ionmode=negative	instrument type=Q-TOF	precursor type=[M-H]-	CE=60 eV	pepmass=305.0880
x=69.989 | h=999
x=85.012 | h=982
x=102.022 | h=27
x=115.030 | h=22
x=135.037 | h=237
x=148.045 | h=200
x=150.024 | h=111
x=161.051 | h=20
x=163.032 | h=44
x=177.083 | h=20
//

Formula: C14H15FN4OS
Smiles: CCc1nnsc1C(=O)Nc1ccc(F)cc1NC1CC1
